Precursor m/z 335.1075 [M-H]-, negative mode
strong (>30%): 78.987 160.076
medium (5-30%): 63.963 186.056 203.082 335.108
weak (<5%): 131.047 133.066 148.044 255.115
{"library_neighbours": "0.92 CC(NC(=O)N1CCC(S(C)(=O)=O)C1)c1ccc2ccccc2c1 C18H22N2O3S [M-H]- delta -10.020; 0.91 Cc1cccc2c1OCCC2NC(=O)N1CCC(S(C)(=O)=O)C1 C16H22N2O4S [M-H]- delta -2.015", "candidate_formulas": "C8H22ClFN6O3S (+0.3 ppm), C16H20N2O4S (+1.2 ppm), C10H20ClF3N4O3 (-8.4 ppm); 76 CHNOPSFCl formulas within 10 ppm", "formula": "C16H20N2O4S", "smiles": "C1(S(C)(=O)=O)CCN(C(=O)NCc2oc3ccccc3c2C)C1", "name": "3-methanesulfonyl-N-[(3-methyl-1-benzofuran-2-yl)methyl]pyrrolidine-1-carboxamide", "instrument": "Bruker timsTOF Pro 2", "collision_energy": "20 eV", "ccs": "179.9"}
